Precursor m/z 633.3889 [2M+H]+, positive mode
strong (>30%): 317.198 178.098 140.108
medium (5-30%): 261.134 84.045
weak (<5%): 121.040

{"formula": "C17H24N4O2", "fragments": "317.198 C17H25N4O2+; 261.134 C13H17N4O2+; 178.098 C9H12N3O+; 140.108 C8H14NO+; 121.040 C6H5N2O+; 84.045 C4H6NO+", "smiles": "c1(C(=O)NCC=C)ccc(NC2CC(=O)N(C(C)(C)C)C2)nc1", "instrument": "Bruker timsTOF Pro 2", "collision_energy": "20/40/60 eV combined", "ccs": "253.6"}
